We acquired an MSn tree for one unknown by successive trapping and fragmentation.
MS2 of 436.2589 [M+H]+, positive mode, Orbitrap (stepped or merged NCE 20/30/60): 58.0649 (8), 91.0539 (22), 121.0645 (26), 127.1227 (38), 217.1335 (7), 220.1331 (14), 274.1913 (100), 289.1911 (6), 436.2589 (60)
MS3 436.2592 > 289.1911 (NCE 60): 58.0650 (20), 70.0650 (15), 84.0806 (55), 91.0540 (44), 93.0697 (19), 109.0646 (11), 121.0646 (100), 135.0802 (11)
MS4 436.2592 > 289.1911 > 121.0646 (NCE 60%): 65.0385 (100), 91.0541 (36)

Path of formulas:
C26H34N3O3+ -(C9H9NO)-> C17H25N2O2+ -(C9H16N2O)-> C8H9O+
FORMULA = C26H33N3O3
SMILES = COc1ccccc1CCC(=O)N1CCCN(C2CCN(Cc3ccccc3)C2=O)CC1
NAME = 1-BENZYL-3-{4-[3-(2-METHOXYPHENYL)PROPANOYL]-1,4-DIAZEPAN-1-YL}PYRROLIDIN-2-ONE
